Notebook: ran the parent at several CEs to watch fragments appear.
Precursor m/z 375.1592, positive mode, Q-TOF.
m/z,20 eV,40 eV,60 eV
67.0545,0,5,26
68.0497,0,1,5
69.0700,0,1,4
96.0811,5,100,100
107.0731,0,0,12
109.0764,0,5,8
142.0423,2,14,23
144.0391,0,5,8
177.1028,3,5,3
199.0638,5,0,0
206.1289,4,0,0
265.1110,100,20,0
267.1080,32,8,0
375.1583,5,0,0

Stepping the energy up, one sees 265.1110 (C14H18ClN2O+) lose its lead to 96.0811 (C6H10N+).
Question: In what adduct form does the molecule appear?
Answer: [M+H]+
Question: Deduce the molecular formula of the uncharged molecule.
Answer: C19H23ClN4O2
Question: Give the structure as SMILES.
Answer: Cc1ccc(NC(=O)CNC2(c3noc(C4CC4)n3)CCCC2)cc1Cl
